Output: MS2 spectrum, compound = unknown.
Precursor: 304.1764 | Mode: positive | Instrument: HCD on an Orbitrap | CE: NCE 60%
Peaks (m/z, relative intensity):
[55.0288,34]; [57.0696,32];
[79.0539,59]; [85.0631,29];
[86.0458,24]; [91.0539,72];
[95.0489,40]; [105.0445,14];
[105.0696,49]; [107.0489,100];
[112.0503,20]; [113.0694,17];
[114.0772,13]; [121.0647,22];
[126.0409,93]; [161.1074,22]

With [M+H]+ as the ion type, we get M = 304.1764 - 1.0073 = 303.1691.
5 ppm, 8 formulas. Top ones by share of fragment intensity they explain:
C15H29NOS2 +0.2 ppm, 20%
C15H21N5O2 -1.3 ppm, 100%
C10H22ClN9 +1.5 ppm, 52%
C7H23ClFN9O -2.3 ppm, 16%
C14H25NO6 +3.1 ppm, 20%
In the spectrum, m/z 95.0489 is attributed to C6H7O+ from C15H21N5O2, which C10H22ClN9 cannot reproduce.
Given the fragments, C15H21N5O2 is the most plausible formula (-1.3 ppm; RDBE 8).
Taking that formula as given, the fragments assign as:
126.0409 C3H4N5O+, loss of C12H18O
107.0489 C7H7O+, loss of C8H15N5O
105.0696 C8H9+, loss of C7H13N5O2
91.0539 C7H7+, loss of C8H15N5O2; benzyl/tropylium
79.0539 C6H7+, loss of C9H15N5O2
Product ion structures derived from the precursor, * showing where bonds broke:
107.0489 *COc1ccc(*)cc1
105.0696 *c1ccc(C(*)C)cc1
79.0539 *c1ccc(*)cc1
Our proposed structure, C(=O)(COc1ccc(C(C)CC)cc1)Nc1nnn(CC)n1, matches the formula C15H21N5O2.
